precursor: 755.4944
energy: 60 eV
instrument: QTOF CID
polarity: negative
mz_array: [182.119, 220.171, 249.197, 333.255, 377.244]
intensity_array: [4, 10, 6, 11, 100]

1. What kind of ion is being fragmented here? [2M-H]-
2. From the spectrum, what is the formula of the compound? C21H34N2O4
3. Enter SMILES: C1CCC2C(C(=O)O)CCN(C(=O)C3CCCN(C(=O)C(C)CC)C3)C2C1
4. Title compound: 1-[1-(2-methylbutanoyl)piperidine-3-carbonyl]-decahydroquinoline-4-carboxylic acid
